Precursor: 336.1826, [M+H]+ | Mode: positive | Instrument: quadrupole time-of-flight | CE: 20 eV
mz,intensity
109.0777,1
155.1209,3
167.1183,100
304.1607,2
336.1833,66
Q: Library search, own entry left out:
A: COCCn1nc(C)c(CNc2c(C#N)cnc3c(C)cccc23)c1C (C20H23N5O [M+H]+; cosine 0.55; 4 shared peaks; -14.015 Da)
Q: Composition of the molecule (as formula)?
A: C19H21N5O
Q: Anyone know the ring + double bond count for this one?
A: 12
Q: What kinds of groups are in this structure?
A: methoxy; nitrile; benzene ring; pyridine; pyrazole
Q: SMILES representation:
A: COCCn1nc(C)c(CNc2cc(C#N)nc3ccccc23)c1C
